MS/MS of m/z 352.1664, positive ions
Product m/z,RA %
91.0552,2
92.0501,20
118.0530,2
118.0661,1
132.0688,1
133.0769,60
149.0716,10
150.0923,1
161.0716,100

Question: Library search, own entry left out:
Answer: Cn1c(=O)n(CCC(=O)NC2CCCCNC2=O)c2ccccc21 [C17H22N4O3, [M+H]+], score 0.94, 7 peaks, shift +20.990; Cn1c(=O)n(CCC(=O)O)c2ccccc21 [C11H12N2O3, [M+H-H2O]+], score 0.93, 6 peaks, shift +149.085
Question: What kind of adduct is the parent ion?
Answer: [M+H]+
Question: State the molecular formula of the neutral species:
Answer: C20H21N3O3
Question: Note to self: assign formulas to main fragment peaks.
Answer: 161.0716 C9H9N2O+, 149.0716 C8H9N2O+, 133.0769 C8H9N2+, 92.0501 C6H6N+
Question: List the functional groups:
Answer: amide; benzene ring; imidazole
Question: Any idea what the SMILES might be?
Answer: C(CC(=O)N1c2ccccc2OCC1C)n1c(=O)n(C)c2ccccc21
Question: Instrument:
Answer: Bruker timsTOF Pro 2
Question: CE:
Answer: 60 eV
Question: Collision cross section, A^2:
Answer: 184.6
